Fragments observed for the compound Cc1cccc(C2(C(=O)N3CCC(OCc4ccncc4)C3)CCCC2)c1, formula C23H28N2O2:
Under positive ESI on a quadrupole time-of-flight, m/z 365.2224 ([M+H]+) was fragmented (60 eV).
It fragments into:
# HIGH, >30%
105.0707 [C8H9+]
# MID, 5-30%
108.0452 [C6H6NO+] 159.1178 [C12H15+]
# LOW, <5%
77.0400 [C6H5+] 79.0555 [C6H7+] 80.0506 [C5H6N+] 92.0509 [C6H6N+] 103.0553 [C8H7+] 109.0531 [C6H7NO+] 110.0608 [C6H8NO+] 117.0708 [C9H9+] 131.0858 [C10H11+]
